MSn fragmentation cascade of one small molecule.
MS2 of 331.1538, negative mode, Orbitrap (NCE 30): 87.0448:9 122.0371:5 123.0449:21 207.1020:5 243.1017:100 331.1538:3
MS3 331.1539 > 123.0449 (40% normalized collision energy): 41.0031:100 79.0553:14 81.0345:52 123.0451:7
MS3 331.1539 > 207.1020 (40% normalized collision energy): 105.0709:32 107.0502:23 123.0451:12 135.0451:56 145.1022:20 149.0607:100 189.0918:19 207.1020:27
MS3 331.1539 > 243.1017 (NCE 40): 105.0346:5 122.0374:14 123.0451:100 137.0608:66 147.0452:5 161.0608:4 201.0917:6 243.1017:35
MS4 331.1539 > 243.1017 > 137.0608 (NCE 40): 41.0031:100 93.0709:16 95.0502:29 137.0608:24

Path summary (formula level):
C19H23O5- -(C12H16O3)-> C7H7O2-
C19H23O5- -(C7H8O2)-> C12H15O3-
C19H23O5- -(C4H8O2)-> C15H15O3- -(C7H6O)-> C8H9O2-
ADDUCT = [M-H]-
FORMULA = C19H24O5
CLASS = Benzene and substituted derivatives / Diphenylethers
SMILES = Cc1cc(O)cc(Oc2cc(C)c(CC(O)C(C)(C)O)c(O)c2)c1
